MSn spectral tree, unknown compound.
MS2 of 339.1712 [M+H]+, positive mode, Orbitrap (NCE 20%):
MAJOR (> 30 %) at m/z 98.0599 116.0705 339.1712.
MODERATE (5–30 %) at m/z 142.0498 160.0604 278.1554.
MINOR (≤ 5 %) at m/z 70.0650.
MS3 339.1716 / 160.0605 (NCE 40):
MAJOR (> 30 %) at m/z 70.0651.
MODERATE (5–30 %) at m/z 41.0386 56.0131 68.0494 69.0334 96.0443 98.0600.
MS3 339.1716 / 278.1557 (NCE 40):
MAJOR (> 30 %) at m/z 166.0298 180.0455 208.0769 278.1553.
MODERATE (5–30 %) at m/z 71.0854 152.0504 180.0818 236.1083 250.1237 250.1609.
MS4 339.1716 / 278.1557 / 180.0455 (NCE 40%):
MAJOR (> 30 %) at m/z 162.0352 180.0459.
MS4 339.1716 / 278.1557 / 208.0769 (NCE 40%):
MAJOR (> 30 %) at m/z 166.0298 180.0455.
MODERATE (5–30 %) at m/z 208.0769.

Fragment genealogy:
C17H24FN2O4+, minus CH3NO2 gives C16H21FNO2+, minus C7H14 gives C9H7FNO2+
C17H24FN2O4+, minus CH3NO2 gives C16H21FNO2+, minus C5H10 gives C11H11FNO2+
1. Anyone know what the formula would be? C17H23FN2O4
2. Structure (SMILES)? CC(C)CCOc1ccc(NC(=O)N2CCC(C(=O)O)C2)cc1F
